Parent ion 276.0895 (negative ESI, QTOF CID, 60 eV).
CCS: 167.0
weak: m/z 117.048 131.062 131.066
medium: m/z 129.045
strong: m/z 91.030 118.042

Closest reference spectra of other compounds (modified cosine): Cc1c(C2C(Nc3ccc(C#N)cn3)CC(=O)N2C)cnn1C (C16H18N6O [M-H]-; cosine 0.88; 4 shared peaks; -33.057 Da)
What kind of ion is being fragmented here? [M-H]-
Molecular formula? C15H11N5O
Precursor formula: C15H10N5O-
Compound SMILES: N#Cc1cncc(NC(=O)Cc2c[nH]c3ncccc23)c1
